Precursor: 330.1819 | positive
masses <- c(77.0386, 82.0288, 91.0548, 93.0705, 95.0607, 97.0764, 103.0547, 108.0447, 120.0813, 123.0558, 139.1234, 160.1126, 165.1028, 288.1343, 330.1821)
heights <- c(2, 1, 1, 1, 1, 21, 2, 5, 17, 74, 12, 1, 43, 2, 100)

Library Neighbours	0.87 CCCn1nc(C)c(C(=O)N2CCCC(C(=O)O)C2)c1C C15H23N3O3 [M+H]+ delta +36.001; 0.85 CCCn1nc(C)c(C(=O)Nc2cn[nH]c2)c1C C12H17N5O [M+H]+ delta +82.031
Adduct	[M+H]+
Candidate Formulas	C18H23N3O3 (+2.1 ppm), C16H25F2N3S (+2.7 ppm), C16H20FN7 (-5.5 ppm), C16H22F3N3O (+9.5 ppm); 35 CHNOPSFCl formulas within 10 ppm
Formula	C18H23N3O3
Precursor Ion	C18H24N3O3+
Fragments	165.1028 C9H13N2O+; 139.1234 C8H15N2+; 123.0558 C6H7N2O+; 120.0813 C8H10N+; 97.0764 C5H9N2+
Groups	carboxylic acid; amide; benzene ring; pyrazole
Smiles	CCCn1nc(C)c(C(=O)Nc2ccc(C(C)C(=O)O)cc2)c1C
Instrument	Bruker timsTOF Pro 2
Collision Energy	20/40/60 eV combined
Ccs	180.4
